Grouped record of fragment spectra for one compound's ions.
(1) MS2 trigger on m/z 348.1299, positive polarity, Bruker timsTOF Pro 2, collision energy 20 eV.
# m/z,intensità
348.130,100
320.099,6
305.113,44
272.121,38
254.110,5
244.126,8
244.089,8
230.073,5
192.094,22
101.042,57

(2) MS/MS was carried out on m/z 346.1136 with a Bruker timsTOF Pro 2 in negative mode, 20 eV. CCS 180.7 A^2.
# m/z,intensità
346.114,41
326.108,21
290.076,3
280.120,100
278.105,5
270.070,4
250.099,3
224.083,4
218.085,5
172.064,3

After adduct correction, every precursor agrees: 347.1226 from 348.1299 as [M+H]+, 347.1209 from 346.1136 as [M-H]-.
Empirical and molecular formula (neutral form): C16H18FN5OS. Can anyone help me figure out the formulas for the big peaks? from the [M-H]- precursor, 326.108 C16H16N5OS-, 280.120 C15H14N5O-, 278.105 C15H12N5O-, 218.085 C10H9FN5-. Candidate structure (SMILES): CSC1(C(=O)Nc2cc(-n3nnnc3C3CC3)ccc2F)CCC1.
